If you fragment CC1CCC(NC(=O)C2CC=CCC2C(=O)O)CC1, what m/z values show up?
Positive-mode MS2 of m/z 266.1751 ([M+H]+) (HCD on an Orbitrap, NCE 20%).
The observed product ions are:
S [>30%] | 152.0705 248.1642
M [5-30%] | 97.1011 114.1276 266.1747
W [<5%] | 81.0698 153.0545
